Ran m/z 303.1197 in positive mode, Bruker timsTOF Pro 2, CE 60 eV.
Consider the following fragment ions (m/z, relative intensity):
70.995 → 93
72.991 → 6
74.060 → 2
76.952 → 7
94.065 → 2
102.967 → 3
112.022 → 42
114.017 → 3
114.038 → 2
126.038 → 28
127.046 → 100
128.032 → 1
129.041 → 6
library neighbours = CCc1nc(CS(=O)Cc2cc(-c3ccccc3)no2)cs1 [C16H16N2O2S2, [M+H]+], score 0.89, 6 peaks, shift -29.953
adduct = [M+H]+
formula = C13H22N2O2S2
fragments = 127.046 C6H9NS+; 126.038 C6H8NS+; 112.022 C5H6NS+; 70.995 C3H3S+
smiles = CCc1nc(CS(=O)C(C)C(=O)NCC(C)C)cs1
